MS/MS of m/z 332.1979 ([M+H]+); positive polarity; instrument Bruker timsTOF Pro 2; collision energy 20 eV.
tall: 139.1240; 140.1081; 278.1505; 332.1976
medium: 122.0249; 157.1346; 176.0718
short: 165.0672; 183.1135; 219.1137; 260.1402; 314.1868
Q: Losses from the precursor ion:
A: H2O (water) to 314.1868
Q: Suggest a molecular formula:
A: C18H25N3O3
Q: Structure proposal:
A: n1cc(C(=O)NCCN2CCCCCC2=O)ccc1OCC1CC1
